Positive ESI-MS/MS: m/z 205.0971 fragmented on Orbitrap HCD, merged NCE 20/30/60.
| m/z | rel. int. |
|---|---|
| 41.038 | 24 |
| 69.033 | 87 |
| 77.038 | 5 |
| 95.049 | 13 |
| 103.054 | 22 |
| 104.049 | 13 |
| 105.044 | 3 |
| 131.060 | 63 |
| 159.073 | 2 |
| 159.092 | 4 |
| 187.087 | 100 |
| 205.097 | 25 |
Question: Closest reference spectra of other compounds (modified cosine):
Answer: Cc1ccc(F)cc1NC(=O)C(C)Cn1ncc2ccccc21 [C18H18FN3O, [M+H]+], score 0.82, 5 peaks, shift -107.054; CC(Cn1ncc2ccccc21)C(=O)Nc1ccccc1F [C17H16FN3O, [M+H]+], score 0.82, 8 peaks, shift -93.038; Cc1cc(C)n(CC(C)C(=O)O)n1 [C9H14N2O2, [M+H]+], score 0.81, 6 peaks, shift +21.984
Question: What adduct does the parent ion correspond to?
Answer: [M+H]+
Question: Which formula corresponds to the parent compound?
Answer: C11H12N2O2
Question: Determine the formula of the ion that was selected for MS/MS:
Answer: C11H13N2O2+
Question: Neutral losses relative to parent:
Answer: H2O (water) to 187.087
Question: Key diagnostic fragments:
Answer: 77.038 = phenyl
Question: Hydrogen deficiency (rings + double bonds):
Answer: 7
Question: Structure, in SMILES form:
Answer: CC(Cn1ncc2ccccc21)C(=O)O
